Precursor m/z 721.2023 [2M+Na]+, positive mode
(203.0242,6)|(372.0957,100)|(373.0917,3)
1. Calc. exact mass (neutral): 349.1060
2. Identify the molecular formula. C17H17F2N3OS
3. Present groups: urea; benzene ring; thiazole; aryl fluoride
4. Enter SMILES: O=C(NC(c1nccs1)C1CC1)N1CCc2c(F)cc(F)cc2C1
5. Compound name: N-[cyclopropyl(1,3-thiazol-2-yl)methyl]-5,7-difluoro-1,2,3,4-tetrahydroisoquinoline-2-carboxamide
6. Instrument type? Bruker timsTOF Pro 2
7. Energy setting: 60 eV
8. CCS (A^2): 254.1
